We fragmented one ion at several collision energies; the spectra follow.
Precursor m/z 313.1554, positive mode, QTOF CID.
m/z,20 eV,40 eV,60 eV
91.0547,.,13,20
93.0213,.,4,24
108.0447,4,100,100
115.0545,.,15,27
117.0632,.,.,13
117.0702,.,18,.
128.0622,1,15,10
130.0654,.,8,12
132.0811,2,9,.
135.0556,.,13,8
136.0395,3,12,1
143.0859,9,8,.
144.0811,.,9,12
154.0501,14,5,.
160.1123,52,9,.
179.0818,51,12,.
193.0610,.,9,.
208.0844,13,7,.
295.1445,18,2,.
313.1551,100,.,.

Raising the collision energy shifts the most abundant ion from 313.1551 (C18H21N2O3+) to 108.0447 (C6H6NO+).
1. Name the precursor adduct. [M+H]+
2. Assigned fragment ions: 295.1445 C18H19N2O2+, 208.0844 C10H12N2O3+, 179.0818 C9H11N2O2+, 160.1123 C11H14N+, 144.0811 C10H10N+, 136.0395 C7H6NO2+, 135.0556 C7H7N2O+, 130.0654 C9H8N+
3. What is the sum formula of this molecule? C18H20N2O3
4. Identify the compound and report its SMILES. c1ccccc1C1(C)CN(C(=O)c2cc(OC)ccn2)CCO1
